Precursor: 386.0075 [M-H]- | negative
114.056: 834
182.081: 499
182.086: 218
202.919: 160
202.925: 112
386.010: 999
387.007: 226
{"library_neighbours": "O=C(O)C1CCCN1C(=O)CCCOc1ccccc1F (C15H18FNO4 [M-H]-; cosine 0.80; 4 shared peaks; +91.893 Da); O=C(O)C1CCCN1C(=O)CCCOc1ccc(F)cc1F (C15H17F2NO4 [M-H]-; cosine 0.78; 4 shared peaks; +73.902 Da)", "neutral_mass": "387.0140", "formula": "C15H18BrNO4S", "precursor_ion": "C15H17BrNO4S-", "fragments": "202.919 C6H4BrOS-, 182.081 C9H12NO3-, 114.056 C5H8NO2-", "groups": "carboxylic acid, amide, benzene ring, pyrrolidine, aryl bromide", "smiles": "O=C(O)C1CCCN1C(=O)CCCS(=O)c1ccc(Br)cc1", "instrument": "Bruker timsTOF Pro 2", "collision_energy": "20 eV", "ccs": "177.1"}
